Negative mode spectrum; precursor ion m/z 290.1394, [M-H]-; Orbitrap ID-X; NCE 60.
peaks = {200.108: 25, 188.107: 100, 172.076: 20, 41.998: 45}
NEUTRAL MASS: 291.1471
FORMULA: C16H21NO4
FRAGMENTS: 200.108 C13H14NO-, 188.107 C12H14NO-, 172.076 C11H10NO-, 41.998 CNO-
RDBE: 7
SMILES: O=C(O)CCN(Cc1ccccc1)C(=O)C1CCOCC1
